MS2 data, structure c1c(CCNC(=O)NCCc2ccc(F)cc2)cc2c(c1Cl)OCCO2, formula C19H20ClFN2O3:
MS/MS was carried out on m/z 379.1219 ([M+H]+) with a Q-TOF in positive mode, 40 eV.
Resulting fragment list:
**> 30 %** 197.037
**5–30 %** 123.061	162.068
**≤ 5 %** 125.015	153.011
